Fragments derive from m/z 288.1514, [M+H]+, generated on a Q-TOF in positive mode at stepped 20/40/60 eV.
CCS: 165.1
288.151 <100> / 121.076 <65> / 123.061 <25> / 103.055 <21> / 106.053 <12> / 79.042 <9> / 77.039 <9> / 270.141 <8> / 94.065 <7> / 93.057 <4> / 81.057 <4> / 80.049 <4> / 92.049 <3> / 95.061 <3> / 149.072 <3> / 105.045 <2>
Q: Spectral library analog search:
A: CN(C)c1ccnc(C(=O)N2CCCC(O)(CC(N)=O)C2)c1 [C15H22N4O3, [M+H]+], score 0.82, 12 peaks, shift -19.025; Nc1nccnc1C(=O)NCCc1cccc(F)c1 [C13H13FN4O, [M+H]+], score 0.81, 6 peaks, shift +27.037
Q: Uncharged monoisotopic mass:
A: 287.1434
Q: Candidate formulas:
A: C13H19F2N3O2 (-1.4 ppm), C16H18FN3O (+2.6 ppm), C14H23FNO2P (-3.2 ppm), C19H17N3 (+6.5 ppm), C9H15F2N9 (+7.9 ppm); 16 CHNOPSFCl formulas within 10 ppm
Q: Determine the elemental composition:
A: C16H18FN3O
Q: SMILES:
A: CN(C)c1ccnc(C(=O)NCCc2ccc(F)cc2)c1
